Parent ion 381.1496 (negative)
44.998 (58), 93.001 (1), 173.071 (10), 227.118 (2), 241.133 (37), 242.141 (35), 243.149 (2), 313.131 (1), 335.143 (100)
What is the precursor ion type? [M+HCOO]-. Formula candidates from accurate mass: C15H18F2N6O (+1.1 ppm), C14H25FN2O4S (-1.5 ppm), C17H24N2O3S (+1.9 ppm), C15H26F2N2S2 (+2.5 ppm), C20H20F4 (+3.8 ppm); 23 CHNOPSFCl formulas within 5 ppm. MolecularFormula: C17H24N2O3S. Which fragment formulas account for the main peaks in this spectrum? 335.143 C17H23N2O3S-; 241.133 C15H17N2O-. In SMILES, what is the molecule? CCS(=O)(=O)N1CCCc2ccc(NC(=O)C3CCCC3)cc21. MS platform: Orbitrap ID-X. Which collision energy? merged NCE 15/20/60.
